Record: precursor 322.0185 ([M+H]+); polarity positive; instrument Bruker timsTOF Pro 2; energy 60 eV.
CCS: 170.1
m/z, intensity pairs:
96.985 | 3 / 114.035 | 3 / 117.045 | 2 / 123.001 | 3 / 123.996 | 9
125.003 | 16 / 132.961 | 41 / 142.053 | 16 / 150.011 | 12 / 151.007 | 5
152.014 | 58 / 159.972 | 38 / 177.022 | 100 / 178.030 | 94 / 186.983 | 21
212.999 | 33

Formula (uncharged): C11H13Cl2N3O2S. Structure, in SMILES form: CCS(=O)(=O)NC(C)c1nc2cc(Cl)c(Cl)cc2[nH]1. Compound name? N-[1-(5,6-dichloro-1H-1,3-benzodiazol-2-yl)ethyl]ethane-1-sulfonamide.
